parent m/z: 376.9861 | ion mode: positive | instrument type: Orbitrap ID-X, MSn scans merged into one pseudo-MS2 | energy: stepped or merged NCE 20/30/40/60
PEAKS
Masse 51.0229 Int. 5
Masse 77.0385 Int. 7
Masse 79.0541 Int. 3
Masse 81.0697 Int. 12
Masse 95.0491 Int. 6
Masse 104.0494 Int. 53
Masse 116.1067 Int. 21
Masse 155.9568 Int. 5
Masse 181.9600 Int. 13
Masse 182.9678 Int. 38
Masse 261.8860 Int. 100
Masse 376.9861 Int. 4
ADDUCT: [M+H]+
FORMULA: C13H18Br2N2O
FRAGMENTS: 261.8860 C7H6Br2N+, 182.9678 C7H6BrN+, 181.9600 C7H5BrN+, 116.1067 C6H14NO+, 81.0697 C6H9+
DIAGNOSTIC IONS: 77.0385 = phenyl
NAME: trans-4-[(2-amino-3,5-dibromophenyl)methylamino]cyclohexan-1-ol
SMILES: Nc1c(Br)cc(Br)cc1CNC1CCC(O)CC1
